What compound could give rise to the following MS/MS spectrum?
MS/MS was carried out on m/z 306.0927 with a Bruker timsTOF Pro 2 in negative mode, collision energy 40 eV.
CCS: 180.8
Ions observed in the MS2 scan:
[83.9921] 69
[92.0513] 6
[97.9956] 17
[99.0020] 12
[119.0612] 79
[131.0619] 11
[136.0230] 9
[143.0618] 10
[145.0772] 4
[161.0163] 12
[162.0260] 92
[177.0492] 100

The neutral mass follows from [M-H]- as 306.0927 + 1.0073 = 307.1000 Da.
formula_candidates=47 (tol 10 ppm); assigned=C14H17N3O3S; error=+3.0 ppm; rdbe=8
Peak-by-peak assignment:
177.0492 C9H9N2S-, loss of C5H7NO3
162.0260 C8H6N2S-, loss of C6H10NO3
161.0163 C8H5N2S-, loss of C6H11NO3
143.0618 C9H7N2-, loss of C5H9NO3S
131.0619 C8H7N2-, loss of C6H9NO3S
119.0612 C7H7N2-, loss of C7H9NO3S
83.9921 C3H2NS-, loss of C11H14N2O3
Possible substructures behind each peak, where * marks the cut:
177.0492 *c1cc(C)n(-c2nccs2)c1C
83.9921 *c1nccs1
Confirmed: Cc1cc(C(=O)NCCCC(=O)O)c(C)n1-c1nccs1 (C14H17N3O3S).
